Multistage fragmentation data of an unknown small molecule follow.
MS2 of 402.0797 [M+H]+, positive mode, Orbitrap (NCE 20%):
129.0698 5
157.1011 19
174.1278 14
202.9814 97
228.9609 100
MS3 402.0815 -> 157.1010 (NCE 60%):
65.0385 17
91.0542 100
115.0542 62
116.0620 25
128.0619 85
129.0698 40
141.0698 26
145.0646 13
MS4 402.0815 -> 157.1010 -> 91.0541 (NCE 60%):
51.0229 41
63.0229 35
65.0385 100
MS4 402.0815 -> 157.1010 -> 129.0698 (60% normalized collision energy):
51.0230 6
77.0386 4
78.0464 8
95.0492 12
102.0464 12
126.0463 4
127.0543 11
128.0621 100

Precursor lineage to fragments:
C19H21BrN3O2+ -(C7H8BrN3O2)-> C12H13+ -(C5H6)-> C7H7+
C19H21BrN3O2+ -(C7H8BrN3O2)-> C12H13+ -(C2H4)-> C10H9+
{"formula": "C19H20BrN3O2", "smiles": "Cn1cc(Br)cc(NC(=O)N2CC3(CCC3)C2c2ccccc2)c1=O"}
